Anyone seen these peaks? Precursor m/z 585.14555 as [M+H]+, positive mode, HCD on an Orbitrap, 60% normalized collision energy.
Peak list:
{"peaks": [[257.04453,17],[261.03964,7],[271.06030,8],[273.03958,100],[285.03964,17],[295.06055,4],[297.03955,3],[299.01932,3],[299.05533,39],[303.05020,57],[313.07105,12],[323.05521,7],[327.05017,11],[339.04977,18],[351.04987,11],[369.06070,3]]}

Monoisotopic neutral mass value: 584.1377. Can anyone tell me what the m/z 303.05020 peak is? C15H11O7+. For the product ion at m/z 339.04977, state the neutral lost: C7H18O9. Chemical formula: C25H28O16. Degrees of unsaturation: 12. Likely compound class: Organoheterocyclic compounds > Benzopyrans. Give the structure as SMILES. O=c1c2cc(OC3OC(CO)C(O)C(O)C3O)c(O)cc2oc2cc(O)c(C3OC(CO)C(O)C(O)C3O)c(O)c12. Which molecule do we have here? Neomangiferin.
